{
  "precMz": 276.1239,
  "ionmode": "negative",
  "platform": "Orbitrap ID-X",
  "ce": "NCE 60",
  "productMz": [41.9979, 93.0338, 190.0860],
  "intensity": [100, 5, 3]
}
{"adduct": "[M-H]-", "neutral_mass": "277.1314", "formula": "C15H19NO4", "fragments": "41.9979 CNO-", "smiles": "CC(CNC(=O)c1cccc(C2CCOC2)c1)C(=O)O"}
